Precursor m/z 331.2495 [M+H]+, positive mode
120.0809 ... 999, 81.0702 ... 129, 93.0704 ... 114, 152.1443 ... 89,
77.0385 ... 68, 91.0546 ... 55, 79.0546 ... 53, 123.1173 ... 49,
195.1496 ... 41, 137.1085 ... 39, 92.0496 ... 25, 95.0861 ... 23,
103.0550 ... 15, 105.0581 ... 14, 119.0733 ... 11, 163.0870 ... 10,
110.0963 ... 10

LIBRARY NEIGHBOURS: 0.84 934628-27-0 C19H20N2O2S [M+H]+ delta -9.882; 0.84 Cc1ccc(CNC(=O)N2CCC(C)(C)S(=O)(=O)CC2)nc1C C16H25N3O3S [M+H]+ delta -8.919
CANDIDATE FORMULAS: C19H30N4O (+0.8 ppm), C17H35N2O2P (-4.2 ppm), C18H35ClN2O (-4.7 ppm), C18H34O5 (+4.8 ppm); 11 CHNOPSFCl formulas within 10 ppm
FORMULA: C19H30N4O
FRAGMENTS: 152.1443 C10H18N+; 120.0809 C8H10N+; 93.0704 C7H9+; 81.0702 C6H9+; 77.0385 C6H5+
SMILES: C1CNCCC12CCCCC2NC(=O)NCc1ccc(C)c(C)n1
INSTRUMENT: Bruker timsTOF Pro 2
COLLISION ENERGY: 60 eV
CCS: 182.9
